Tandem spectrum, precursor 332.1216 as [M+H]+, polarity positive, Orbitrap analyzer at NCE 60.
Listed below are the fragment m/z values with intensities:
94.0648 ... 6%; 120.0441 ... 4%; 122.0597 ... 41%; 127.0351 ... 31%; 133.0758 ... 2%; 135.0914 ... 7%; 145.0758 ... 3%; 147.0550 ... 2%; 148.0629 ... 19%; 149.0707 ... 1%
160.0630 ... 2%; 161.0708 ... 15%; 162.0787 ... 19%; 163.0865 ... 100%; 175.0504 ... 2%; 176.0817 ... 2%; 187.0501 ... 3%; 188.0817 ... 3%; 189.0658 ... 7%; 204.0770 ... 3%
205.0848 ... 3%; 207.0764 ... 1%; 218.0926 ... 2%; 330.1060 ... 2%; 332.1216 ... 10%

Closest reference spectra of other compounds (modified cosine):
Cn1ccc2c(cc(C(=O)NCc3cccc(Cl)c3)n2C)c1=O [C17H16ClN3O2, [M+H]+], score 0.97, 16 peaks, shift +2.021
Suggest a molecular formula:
C17H15F2N3O2
What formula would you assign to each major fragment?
163.0865 C9H11N2O+; 162.0787 C9H10N2O+; 161.0708 C9H9N2O+; 148.0629 C8H8N2O+; 127.0351 C7H5F2+
Identify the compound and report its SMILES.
Cn1ccc2c(cc(C(=O)NCc3cc(F)cc(F)c3)n2C)c1=O
What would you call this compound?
N-[(3,5-DIFLUOROPHENYL)METHYL]-1,5-DIMETHYL-4-OXO-1H,4H,5H-PYRROLO[3,2-C]PYRIDINE-2-CARBOXAMIDE
